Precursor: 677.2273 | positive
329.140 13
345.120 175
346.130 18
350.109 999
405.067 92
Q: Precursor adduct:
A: [2M+Na]+
Q: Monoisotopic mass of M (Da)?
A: 327.1183
Q: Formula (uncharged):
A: C18H15F2N3O
Q: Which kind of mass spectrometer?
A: Bruker timsTOF Pro 2
Q: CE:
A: 40 eV
Q: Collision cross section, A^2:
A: 262.8
